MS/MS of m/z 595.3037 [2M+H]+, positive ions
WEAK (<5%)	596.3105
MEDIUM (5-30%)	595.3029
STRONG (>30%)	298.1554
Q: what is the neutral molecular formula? C17H19N3O2
What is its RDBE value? 10
MS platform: Bruker timsTOF Pro 2
CE: 20 eV
CCS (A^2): 226.3
